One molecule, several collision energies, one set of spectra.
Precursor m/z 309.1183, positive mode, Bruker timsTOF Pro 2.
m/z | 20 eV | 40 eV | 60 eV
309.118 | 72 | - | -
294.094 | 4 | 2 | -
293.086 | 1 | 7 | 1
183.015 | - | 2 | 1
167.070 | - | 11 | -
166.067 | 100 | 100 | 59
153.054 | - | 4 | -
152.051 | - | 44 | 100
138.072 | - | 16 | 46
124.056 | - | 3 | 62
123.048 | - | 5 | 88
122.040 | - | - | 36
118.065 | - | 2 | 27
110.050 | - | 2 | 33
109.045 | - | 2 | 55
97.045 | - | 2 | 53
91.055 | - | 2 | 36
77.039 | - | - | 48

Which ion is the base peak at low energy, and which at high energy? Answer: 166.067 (C9H9FNO+) and 152.051 (C8H7FNO+), respectively.
{"adduct": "[M+H]+", "fragments": "166.067 C9H9FNO+; 152.051 C8H7FNO+; 138.072 C8H9FN+; 124.056 C7H7FN+; 123.048 C7H6FN+; 122.040 C7H5FN+; 118.065 C8H8N+; 109.045 C7H6F+", "formula": "C14H17FN4OS", "smiles": "CC(C)c1nnc(NC(=O)c2ccc(N(C)C)c(F)c2)s1"}
